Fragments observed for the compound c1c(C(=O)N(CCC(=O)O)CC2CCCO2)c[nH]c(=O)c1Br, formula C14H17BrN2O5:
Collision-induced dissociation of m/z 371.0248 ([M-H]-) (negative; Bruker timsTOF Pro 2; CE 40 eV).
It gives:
```text
171.940 <100>
219.078 <93>
78.919 <51>
299.004 <37>
172.098 <8>
134.012 <7>
192.065 <7>
148.028 <5>
353.015 <4>
119.025 <3>
```
